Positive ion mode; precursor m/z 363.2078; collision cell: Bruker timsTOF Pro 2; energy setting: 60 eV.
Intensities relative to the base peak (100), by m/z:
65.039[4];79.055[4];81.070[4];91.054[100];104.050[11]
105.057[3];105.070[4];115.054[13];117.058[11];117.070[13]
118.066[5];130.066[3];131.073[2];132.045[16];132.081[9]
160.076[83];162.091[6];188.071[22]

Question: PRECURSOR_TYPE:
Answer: [M+H]+
Question: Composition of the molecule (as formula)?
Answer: C23H26N2O2
Question: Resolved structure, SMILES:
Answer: O=C(NCC1(c2ccccc2)CCCC1)c1cccc(N2CCCC2=O)c1
Question: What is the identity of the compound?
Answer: 3-(2-oxopyrrolidin-1-yl)-N-[(1-phenylcyclopentyl)methyl]benzamide
